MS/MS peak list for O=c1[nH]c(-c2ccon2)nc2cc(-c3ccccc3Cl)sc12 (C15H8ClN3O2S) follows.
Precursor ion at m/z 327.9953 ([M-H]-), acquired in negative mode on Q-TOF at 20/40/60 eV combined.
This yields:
68.0145/7|232.9942/16|233.9793/6|256.9938/6|285.9849/51|299.9999/43|327.9949/100
Collision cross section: 262.2
